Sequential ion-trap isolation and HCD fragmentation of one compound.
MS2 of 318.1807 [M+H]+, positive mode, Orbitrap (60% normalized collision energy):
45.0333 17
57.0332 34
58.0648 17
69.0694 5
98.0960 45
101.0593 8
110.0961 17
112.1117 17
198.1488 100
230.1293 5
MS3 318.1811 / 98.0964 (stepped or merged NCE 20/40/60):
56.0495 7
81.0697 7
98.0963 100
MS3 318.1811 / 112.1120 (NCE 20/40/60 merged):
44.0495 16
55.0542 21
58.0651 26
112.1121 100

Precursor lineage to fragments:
C17H24N3O3+, minus C11H12N2O3 gives C6H12N+
C17H24N3O3+, minus C10H10N2O3 gives C7H14N+
Top-ranked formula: C17H23N3O3. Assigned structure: N#Cc1ccnc(OCC2CCN(CC3COCCO3)CC2)c1.
